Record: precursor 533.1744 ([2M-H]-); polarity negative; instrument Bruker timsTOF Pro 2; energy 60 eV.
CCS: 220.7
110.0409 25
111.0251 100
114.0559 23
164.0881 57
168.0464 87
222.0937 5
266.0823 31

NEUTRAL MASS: 267.0907
FORMULA: C13H14FNO4
NAME: 1-[2-(3-fluorophenoxy)acetyl]pyrrolidine-3-carboxylic acid
SMILES: N1(C(=O)COc2cccc(F)c2)CCC(C(=O)O)C1
